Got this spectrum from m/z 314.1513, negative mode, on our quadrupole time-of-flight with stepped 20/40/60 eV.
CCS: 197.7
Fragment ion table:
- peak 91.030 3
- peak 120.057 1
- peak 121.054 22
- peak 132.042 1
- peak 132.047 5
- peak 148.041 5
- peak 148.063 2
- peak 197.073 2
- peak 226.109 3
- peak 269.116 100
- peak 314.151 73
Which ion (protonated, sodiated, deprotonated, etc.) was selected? [M-H]-
What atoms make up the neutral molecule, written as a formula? C17H21N3O3
What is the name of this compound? N-[4-(2-hydroxyethoxy)-3-methylphenyl]-4,5,6,7-tetrahydro-2H-indazole-3-carboxamide
Give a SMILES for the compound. Cc1cc(NC(=O)c2[nH]nc3c2CCCC3)ccc1OCCO
